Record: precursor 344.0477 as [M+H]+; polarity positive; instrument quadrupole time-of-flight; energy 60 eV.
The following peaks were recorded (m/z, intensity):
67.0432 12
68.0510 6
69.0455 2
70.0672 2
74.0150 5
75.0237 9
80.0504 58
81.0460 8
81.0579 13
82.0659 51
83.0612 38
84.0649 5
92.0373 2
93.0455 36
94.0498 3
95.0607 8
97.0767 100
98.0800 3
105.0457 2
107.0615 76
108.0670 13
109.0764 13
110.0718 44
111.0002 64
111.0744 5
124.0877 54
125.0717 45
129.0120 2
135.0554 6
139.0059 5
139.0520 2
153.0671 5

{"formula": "C13H14ClN3O4S", "smiles": "Cc1c(C(NS(=O)(=O)c2ccccc2Cl)C(=O)O)cnn1C"}
